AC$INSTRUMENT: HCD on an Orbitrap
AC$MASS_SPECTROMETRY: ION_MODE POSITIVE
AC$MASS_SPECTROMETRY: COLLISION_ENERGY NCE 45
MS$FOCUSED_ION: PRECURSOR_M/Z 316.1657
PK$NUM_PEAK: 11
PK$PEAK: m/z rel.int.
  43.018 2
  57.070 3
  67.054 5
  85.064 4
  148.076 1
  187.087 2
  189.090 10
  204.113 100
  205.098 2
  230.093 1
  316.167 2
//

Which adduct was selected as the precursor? [M+H]+. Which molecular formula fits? C17H21N3O3. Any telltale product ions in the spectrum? 57.070 = butyl cation. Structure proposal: COc1cccc(-c2cc(NC(=O)C3CCOCC3)n(C)n2)c1.
